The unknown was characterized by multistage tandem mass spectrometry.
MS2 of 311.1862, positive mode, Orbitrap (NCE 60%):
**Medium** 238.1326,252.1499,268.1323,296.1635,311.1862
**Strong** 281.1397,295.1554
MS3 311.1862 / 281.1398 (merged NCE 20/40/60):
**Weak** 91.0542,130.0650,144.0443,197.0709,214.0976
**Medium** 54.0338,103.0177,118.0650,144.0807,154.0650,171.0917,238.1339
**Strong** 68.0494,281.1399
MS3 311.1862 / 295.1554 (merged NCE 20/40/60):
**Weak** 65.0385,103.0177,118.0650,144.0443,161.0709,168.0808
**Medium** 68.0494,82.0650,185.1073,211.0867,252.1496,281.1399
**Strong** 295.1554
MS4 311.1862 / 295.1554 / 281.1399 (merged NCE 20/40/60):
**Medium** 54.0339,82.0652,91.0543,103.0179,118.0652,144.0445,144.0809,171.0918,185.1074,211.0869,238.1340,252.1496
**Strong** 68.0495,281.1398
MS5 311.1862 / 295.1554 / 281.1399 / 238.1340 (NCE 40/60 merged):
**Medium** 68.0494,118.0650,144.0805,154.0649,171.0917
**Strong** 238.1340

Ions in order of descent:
C18H23N4O+, minus C2H6 gives C16H17N4O+
C18H23N4O+, minus CH4 gives C17H19N4O+, minus CH2 gives C16H17N4O+, minus CHNO gives C15H16N3+
Which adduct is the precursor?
[M+H]+
Neutral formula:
C18H22N4O
SMILES:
CC(C)(C)c1cc(Nc2ccc(C(N)=O)cc2)nc(C2CC2)n1
